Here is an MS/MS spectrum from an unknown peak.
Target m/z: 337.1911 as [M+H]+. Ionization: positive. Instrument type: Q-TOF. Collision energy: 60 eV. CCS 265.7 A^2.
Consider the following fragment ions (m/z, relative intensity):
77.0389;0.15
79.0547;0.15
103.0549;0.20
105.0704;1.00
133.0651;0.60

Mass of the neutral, [M+H]+ basis: 337.1911 - 1.0073 = 336.1838 Da
Of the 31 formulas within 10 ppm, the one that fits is C21H24N2O2 (+0.1 ppm, RDBE 11).
Explained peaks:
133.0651 C9H9O+, loss of C12H16N2O
105.0704 C8H9+, loss of C13H16N2O2
103.0549 C8H7+, loss of C13H18N2O2
79.0547 C6H7+, loss of C15H18N2O2
77.0389 C6H5+, loss of C15H20N2O2; phenyl
Candidate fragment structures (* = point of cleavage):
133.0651 *C(=O)c1ccc(C)cc1C
105.0704 *c1ccc(C)cc1C
103.0549 *c1ccc(C)cc1C
79.0547 *c1ccccc1
Compound: c1cc(C)cc(C)c1C(=O)NC(Cc1ccccc1)C(=O)NC1CC1; Formula: C21H24N2O2
